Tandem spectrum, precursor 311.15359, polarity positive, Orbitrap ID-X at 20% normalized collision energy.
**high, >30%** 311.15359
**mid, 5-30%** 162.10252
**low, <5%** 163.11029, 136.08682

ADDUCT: [M+H]+
NEUTRAL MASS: 310.1463
FORMULA: C14H22N4O2S
FRAGMENTS: 163.11029 C9H13N3+, 162.10252 C9H12N3+, 136.08682 C7H10N3+
GROUPS: sulfonamide; pyrimidine
SMILES: O=S(=O)(C1CC1)N(C)CC1CN(c2nc(C)cc(C)n2)C1
